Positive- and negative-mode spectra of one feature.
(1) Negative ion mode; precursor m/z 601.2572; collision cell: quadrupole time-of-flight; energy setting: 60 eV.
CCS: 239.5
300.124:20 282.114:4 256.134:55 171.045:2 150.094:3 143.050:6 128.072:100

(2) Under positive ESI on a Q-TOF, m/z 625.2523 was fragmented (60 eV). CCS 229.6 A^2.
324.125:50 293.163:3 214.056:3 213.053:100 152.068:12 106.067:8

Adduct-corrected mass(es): 301.1322 from 601.2572 as [2M-H]-; 301.1315 from 625.2523 as [2M+Na]+.
1. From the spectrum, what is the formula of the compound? C17H19NO4
2. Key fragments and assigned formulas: from the [2M+Na]+ precursor, 152.068 C6H11NNaO2+, 106.067 C7H8N+
3. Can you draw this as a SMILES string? C(=O)(CCc1cc2ccccc2o1)N1CCCCC1C(=O)O
